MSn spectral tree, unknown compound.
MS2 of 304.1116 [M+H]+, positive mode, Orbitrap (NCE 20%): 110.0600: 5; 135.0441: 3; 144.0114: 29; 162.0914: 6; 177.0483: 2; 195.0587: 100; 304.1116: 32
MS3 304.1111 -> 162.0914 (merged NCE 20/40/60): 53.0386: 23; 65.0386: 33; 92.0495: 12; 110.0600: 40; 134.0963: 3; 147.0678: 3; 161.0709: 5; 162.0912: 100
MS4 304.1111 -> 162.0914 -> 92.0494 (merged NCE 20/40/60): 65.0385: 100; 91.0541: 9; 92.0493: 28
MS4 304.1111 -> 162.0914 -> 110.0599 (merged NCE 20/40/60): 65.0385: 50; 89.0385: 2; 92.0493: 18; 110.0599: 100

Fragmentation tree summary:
C15H18N3O2S+ -(C5H6N2OS)-> C10H12NO+ -(C4H6O)-> C6H6N+
C15H18N3O2S+ -(C5H6N2OS)-> C10H12NO+ -(C4H4)-> C6H8NO+
Formula	C15H17N3O2S
Smiles	Cc1ccc(OC2CCN(C(=O)c3csc(C)n3)C2)nc1
